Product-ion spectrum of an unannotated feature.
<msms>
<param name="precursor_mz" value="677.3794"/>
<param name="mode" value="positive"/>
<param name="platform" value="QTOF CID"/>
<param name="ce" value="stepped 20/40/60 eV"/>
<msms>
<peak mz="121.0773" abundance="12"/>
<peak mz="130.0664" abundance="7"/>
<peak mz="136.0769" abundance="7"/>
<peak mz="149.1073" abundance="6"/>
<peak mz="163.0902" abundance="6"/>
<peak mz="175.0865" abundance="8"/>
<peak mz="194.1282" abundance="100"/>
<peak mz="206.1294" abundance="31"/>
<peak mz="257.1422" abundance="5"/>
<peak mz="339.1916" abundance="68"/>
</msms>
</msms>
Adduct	[2M+H]+
Neutral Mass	338.1855
Formula	C18H22N6O
Smiles	c1(C)nc(NCC2CCC(=O)N(C)C2c2cnn(C)c2)ccc1C#N
